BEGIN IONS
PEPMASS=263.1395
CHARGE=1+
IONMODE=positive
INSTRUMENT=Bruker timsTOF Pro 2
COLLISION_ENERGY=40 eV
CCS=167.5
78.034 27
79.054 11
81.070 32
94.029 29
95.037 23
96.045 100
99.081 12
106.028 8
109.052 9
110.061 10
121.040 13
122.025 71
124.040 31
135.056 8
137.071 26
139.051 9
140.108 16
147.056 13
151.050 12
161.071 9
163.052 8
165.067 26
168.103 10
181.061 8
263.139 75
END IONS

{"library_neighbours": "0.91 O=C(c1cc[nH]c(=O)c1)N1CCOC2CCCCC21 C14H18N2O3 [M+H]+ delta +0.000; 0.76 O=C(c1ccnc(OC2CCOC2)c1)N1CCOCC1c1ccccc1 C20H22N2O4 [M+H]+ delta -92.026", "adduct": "[M+H]+", "formula": "C14H18N2O3", "precursor_ion": "C14H19N2O3+", "fragments": "124.040 C6H6NO2+; 122.025 C6H4NO2+; 96.045 C5H6NO+; 94.029 C5H4NO+; 81.070 C6H9+", "smiles": "O=C(c1cc[nH]c(=O)c1)N1CCOC2(CCCC2)C1", "name": "4-{6-oxa-9-azaspiro[4.5]decane-9-carbonyl}-1,2-dihydropyridin-2-one"}
